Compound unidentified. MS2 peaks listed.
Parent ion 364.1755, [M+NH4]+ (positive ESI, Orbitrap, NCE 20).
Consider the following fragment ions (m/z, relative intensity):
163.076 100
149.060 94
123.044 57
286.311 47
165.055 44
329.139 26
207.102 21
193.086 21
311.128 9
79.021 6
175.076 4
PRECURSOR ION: C19H26NO6+
FORMULA: C19H22O6
CLASS: Diarylheptanoids / Linear diarylheptanoids
SMILES: O=C(CCc1ccc(O)c(O)c1)CCC(O)Cc1ccc(O)c(O)c1
